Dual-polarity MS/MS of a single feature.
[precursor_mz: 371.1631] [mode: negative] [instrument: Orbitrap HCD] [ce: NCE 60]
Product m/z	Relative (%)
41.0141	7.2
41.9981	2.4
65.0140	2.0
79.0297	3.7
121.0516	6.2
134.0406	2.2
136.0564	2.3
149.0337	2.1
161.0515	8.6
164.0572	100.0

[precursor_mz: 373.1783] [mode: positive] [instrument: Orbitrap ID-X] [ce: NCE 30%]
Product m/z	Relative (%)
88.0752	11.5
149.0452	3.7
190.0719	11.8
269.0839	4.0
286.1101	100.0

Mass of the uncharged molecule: 372.1704 from 371.1631 as [M-H]-, 372.1710 from 373.1783 as [M+H]+.
1. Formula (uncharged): C18H21FN6O2
2. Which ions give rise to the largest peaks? from the [M+H]+ precursor, 286.1101 C14H13FN5O+; 269.0839 C14H10FN4O+; 190.0719 C8H8N5O+; 149.0452 C6H5N4O+; 88.0752 C4H10NO+
3. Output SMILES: Cn1ncc2c(=O)[nH]c(NCC(c3ccc(F)cc3)N3CCOCC3)nc21
